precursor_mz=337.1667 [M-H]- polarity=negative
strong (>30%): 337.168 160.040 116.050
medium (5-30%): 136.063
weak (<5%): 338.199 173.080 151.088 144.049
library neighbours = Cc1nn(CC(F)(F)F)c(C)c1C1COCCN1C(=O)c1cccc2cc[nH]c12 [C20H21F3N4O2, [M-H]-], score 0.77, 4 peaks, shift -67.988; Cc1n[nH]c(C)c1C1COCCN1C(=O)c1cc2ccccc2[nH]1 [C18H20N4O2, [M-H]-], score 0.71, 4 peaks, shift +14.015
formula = C19H22N4O2
fragments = 136.063 C7H8N2O-; 116.050 C8H6N-
smiles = Cc1nn(C)c(C)c1C1COCCN1C(=O)c1cc2ccccc2[nH]1
name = 2-[3-(1,3,5-trimethyl-1H-pyrazol-4-yl)morpholine-4-carbonyl]-1H-indole
instrument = Bruker timsTOF Pro 2
collision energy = 20/40/60 eV combined
ccs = 196.8
